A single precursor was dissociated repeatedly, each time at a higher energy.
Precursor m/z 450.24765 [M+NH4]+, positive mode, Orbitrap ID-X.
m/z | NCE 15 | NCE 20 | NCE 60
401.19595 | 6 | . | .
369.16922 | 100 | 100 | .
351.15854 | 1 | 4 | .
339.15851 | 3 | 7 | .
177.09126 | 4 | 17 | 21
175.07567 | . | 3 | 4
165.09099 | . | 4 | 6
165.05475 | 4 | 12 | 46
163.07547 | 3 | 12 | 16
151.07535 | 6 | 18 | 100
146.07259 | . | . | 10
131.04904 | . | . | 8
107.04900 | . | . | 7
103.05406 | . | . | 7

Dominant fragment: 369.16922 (C22H25O5+) at low energy, 151.07535 (C9H11O2+) at high energy.
Q: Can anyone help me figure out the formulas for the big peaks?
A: 369.16922 C22H25O5+; 177.09126 C11H13O2+; 165.05475 C9H9O3+; 163.07547 C10H11O2+; 151.07535 C9H11O2+; 146.07259 C10H10O+
Q: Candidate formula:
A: C24H32O7
Q: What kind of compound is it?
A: Lignans, neolignans and related compounds / Dibenzylbutane lignans
Q: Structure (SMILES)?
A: COCC(Cc1ccc(OC)c(OC)c1)C(COC)Cc1cc(OC)c2c(c1)OCO2
Q: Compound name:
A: Niranthin
Q: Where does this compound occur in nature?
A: Phyllanthus niruri, Phyllanthus urinaria and others
